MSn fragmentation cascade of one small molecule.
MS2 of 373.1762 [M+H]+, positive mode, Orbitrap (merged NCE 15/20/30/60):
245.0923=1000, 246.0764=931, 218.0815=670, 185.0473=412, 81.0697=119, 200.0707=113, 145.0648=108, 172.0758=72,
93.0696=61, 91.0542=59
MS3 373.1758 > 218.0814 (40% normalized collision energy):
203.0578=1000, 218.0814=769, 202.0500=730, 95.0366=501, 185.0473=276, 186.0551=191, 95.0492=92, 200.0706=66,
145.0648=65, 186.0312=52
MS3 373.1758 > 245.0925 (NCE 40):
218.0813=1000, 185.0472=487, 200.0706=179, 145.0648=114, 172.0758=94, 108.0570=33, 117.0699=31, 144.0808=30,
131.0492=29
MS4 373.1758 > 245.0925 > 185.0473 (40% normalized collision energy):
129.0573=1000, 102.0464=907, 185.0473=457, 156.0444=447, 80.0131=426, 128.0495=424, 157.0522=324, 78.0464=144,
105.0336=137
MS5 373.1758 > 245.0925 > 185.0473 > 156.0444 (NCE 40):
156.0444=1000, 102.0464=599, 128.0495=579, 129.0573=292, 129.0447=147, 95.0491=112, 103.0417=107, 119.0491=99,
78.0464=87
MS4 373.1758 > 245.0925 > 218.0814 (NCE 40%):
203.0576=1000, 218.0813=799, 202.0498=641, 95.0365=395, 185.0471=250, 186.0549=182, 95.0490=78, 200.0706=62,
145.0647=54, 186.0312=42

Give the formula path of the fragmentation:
C20H25N2O5+ -(C8H13NO2)-> C12H12NO3+
C20H25N2O5+ -(C7H12O2)-> C13H13N2O3+ -(C2H6NO)-> C11H7NO2+ -(CHO)-> C10H6NO+
C20H25N2O5+ -(C7H12O2)-> C13H13N2O3+ -(CHN)-> C12H12NO3+
- Candidate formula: C20H24N2O5
- In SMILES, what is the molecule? COc1cccc(Oc2ccc(C(=O)NC3(CCO)CCOCC3)nc2)c1
